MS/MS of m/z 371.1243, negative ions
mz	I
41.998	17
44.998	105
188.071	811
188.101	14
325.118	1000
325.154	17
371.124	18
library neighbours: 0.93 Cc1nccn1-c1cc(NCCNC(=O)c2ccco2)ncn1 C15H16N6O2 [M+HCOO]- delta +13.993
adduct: [M+HCOO]-
neutral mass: 326.1267
formula: C18H18N2O4
fragments: 325.118 C18H17N2O4-; 188.071 C11H10NO2-; 44.998 CHO2-
smiles: O=C(NCC1(O)CCc2ccccc21)Nc1ccc2c(c1)OCO2
instrument: Orbitrap ID-X
collision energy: 15% (normalized)
